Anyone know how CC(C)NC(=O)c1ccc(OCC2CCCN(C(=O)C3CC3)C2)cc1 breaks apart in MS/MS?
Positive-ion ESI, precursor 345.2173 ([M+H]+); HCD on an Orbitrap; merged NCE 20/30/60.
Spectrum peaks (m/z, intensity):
M/Z	Relative intensity	assignment
44.0493	0.08	C2H6N+
69.0332	0.13	C4H5O+
98.0961	0.51	C6H12N+
166.1224	1.00	C10H16NO+
277.1913	0.02	C16H25N2O2+
286.1438	0.14	C17H20NO3+
304.1544	0.20
345.2172	0.07	C20H29N2O3+
